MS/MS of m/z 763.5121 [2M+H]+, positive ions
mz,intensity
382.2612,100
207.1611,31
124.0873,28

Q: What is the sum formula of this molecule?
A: C22H31N5O
Q: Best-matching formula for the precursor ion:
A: C44H63N10O2+
Q: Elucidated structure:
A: Cc1ccc(CCNC(=O)N2CCCCC2c2nnc3n2CCCC3)c(C)c1
Q: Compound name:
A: N-[2-(2,4-dimethylphenyl)ethyl]-2-{5H,6H,7H,8H-[1,2,4]triazolo[4,3-a]pyridin-3-yl}piperidine-1-carboxamide
Q: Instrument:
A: Bruker timsTOF Pro 2
Q: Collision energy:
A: stepped 20/40/60 eV
Q: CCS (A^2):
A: 276.4
